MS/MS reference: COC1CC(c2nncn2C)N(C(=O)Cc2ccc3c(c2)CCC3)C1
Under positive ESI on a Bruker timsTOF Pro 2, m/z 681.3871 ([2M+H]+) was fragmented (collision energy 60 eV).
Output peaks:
peak_mz: [68.051,84.056,100.077,131.086,131.092,166.097,178.135,183.125,184.134,242.130,258.149,258.159,341.197]
intensity: [0.02,0.65,1.00,0.07,0.04,0.04,0.03,0.68,0.02,0.08,0.22,0.03,0.83]
ion: ["C4H6N+","C3H6N3+","C5H10NO+","C10H11+",null,"C8H12N3O+",null,"C8H15N4O+",null,null,"C16H20NO2+",null,"C19H25N4O2+"]
CCS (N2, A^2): 256.3
